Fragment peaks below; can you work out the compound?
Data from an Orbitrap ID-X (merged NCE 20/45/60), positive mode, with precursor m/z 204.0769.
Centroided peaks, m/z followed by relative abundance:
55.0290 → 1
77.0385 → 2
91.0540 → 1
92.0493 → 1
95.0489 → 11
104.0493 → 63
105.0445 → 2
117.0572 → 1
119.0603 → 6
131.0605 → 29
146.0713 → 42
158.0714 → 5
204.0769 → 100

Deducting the [M+H]+ adduct from the precursor gives 204.0769 - 1.0073 = 203.0696 Da.
Tolerance 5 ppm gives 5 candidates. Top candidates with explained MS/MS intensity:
C10H9N3O2 +0.7 ppm, 100%
C7H13ClF3N +3.8 ppm, 0%
C5H12F3N3S -3.8 ppm, 2%
C7H10FN3O3 -4.9 ppm, 10%
C5H10ClN7 +4.9 ppm, 1%
C7H10FN3O3 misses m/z 146.0713; C10H9N3O2 gets it as C8H8N3+.
Going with C10H9N3O2 here - most fragments fit it, +0.7 ppm off, RDBE 8.
Interpretation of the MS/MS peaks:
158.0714 C9H8N3+, loss of formic acid (or H2O + CO) (CH2O2)
146.0713 C8H8N3+, loss of C2H2O2
We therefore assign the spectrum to O=C(O)Cn1cnc(-c2ccccc2)n1, a compound of formula C10H9N3O2.
